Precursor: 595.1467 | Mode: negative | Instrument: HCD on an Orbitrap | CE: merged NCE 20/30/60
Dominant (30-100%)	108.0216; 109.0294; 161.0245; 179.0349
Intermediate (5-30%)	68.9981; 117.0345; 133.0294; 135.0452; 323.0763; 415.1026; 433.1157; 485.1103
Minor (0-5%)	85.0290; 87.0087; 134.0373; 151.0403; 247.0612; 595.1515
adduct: [M-H]-
candidate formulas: C30H28O13 (+1.7 ppm), C35H25ClN6S (-1.7 ppm), C14H33ClF3N8O8PS (+3.3 ppm), C20H34FO17P (+3.7 ppm); 462 CHNOPSFCl formulas within 5 ppm
formula: C30H28O13
smiles: O=C1C=CC(O)(C=CC(=O)OCC2OC(Oc3ccc(O)cc3)C(O)C(OC(=O)C=CC3(O)C=CC(=O)C=C3)C2O)C=C1
